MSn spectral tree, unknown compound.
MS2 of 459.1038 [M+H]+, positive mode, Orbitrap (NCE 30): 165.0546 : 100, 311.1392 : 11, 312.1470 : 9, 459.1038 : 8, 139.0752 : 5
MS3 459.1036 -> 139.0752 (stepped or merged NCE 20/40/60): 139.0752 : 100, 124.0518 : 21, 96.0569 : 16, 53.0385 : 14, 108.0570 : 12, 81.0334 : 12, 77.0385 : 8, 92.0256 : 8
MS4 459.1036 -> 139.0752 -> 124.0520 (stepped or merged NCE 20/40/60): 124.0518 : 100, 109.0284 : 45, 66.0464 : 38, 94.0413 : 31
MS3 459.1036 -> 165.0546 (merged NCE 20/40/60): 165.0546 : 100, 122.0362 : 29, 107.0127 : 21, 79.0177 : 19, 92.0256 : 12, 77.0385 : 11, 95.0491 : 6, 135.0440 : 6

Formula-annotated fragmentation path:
C22H23N2O5S2+ -(C14H12N2O3S2)-> C8H11O2+ -(CH3)-> C7H8O2+
C22H23N2O5S2+ -(C13H14N2O2S2)-> C9H9O3+
Question: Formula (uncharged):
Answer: C22H22N2O5S2
Question: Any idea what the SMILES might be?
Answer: c1(OC)cc(OC)ccc1C(=O)Nc1ccc2c(c1)N(S(=O)(=O)c1cccs1)CCC2
